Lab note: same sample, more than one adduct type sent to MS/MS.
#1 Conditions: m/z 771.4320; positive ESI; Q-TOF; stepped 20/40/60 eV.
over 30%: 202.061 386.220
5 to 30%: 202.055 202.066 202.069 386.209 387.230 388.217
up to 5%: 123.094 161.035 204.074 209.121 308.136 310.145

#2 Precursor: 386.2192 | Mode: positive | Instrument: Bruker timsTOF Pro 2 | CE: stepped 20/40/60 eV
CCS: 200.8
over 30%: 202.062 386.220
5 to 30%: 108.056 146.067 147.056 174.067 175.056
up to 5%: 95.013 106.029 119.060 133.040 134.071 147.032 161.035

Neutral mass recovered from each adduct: 385.2124 from 771.4320 as [2M+H]+; 385.2119 from 386.2192 as [M+H]+.
Q: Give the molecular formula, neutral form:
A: C20H27N5O3
Q: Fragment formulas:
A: from the [M+H]+ precursor, 202.062 C10H8N3O2+; 174.067 C9H8N3O+; 147.056 C8H7N2O+; 133.040 C7H5N2O+
Q: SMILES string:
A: CC1CN(C2CCOCC2)CCN1C(=O)c1ccc(=O)n(-c2cnn(C)c2)c1
